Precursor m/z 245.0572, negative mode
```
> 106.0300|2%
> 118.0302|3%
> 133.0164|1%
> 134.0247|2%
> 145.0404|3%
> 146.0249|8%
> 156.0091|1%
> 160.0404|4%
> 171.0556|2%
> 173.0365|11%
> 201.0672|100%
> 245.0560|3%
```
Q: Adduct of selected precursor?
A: [M-H]-
Q: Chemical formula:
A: C12H10N2O4
Q: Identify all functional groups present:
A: carboxylic acid, benzene ring, pyrazole
Q: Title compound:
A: 5-(2,3-dihydro-1,4-benzodioxin-6-yl)-1H-pyrazole-3-carboxylic acid
Q: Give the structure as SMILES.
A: O=C(O)c1cc(-c2ccc3c(c2)OCCO3)[nH]n1
Q: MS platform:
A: Bruker timsTOF Pro 2
Q: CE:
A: 20/40/60 eV combined
Q: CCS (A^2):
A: 158.1
